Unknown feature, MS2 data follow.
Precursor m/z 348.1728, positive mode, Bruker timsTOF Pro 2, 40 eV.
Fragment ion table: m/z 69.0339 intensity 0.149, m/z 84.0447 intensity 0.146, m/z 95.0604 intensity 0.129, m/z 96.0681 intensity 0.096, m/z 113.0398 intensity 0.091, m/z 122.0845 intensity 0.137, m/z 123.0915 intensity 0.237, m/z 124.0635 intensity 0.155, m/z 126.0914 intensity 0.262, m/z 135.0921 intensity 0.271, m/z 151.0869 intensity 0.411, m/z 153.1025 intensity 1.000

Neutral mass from [M+H]+: 348.1728 - 1.0073 = 347.1655 Da.
52 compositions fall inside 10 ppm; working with C18H22FN3O3 (+2.9 ppm; RDBE 9).
Going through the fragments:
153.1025 C8H13N2O+, loss of C10H10FNO2
151.0869 C8H11N2O+, loss of C10H12FNO2
135.0921 C8H11N2+, loss of C10H12FNO3
126.0914 C7H12NO+, loss of C11H11FN2O2
124.0635 C6H8N2O+, loss of C12H15FNO2
123.0915 C7H11N2+, loss of C11H12FNO3
69.0339 C4H5O+, loss of C14H18FN3O2
Substructures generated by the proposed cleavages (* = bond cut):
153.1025 *C1CCOC1c1ccnn1C
151.0869 *C1CCOC1c1ccnn1C
124.0635 *COC(*)c1ccnn1C
69.0339 *C1CCOC1*
Candidate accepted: CC(CNC(=O)C1CCOC1c1ccnn1C)Oc1cccc(F)c1, C18H22FN3O3.
